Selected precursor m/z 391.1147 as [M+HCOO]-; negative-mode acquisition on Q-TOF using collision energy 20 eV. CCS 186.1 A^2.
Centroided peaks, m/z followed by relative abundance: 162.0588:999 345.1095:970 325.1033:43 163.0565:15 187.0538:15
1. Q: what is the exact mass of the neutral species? 346.1163
2. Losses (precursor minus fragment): CH2O2 (formic acid from the adduct) to 345.1095
3. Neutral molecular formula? C15H20F2N2O3S
4. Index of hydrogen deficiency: 6
5. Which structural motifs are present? sulfone; urea; benzene ring; aryl fluoride
6. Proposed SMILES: C1CN(C(=O)NCc2c(F)cc(C)cc2F)C(C)CCS1(=O)=O
